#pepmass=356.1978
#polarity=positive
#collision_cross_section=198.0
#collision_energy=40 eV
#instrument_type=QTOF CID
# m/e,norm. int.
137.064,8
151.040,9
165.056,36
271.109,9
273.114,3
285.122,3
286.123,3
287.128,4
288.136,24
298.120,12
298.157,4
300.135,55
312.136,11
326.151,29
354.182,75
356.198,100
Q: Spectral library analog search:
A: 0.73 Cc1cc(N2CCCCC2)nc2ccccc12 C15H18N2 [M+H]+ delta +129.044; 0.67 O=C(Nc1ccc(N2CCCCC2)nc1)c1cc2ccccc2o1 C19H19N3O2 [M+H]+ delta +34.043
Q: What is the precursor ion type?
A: [M+H]+
Q: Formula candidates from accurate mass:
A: C20H25N3O3 (+2.6 ppm), C14H27F2N3O5 (-3.8 ppm), C17H29ClF3NO (+4.4 ppm), C10H29N9OS2 (-8.8 ppm); 42 CHNOPSFCl formulas within 10 ppm
Q: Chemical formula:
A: C20H25N3O3
Q: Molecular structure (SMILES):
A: COc1cc(OC)cc(C(=O)Nc2cnc(N3CCCCC3)c(C)c2)c1
Q: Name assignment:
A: 3,5-dimethoxy-N-[5-methyl-6-(piperidin-1-yl)pyridin-3-yl]benzamide
